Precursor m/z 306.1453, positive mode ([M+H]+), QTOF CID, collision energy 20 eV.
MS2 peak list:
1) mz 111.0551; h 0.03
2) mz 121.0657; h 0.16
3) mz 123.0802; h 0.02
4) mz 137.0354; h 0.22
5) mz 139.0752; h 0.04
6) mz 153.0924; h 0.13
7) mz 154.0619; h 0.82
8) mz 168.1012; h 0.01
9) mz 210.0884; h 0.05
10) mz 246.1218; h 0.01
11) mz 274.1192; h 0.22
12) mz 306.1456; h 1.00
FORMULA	C15H19N3O4
SMILES	CCc1ccc(C(COC)NC(=O)c2ccc(=O)n(C)n2)o1
